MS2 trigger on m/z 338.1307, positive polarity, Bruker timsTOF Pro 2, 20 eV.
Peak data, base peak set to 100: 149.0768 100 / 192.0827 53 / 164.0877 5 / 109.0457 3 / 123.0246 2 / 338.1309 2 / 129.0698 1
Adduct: [M+H]+
Formula: C19H16FN3O2
Smiles: c1cc(C#N)ccc1NC(=O)C(=O)N1CCC(c2cccc(F)c2)C1
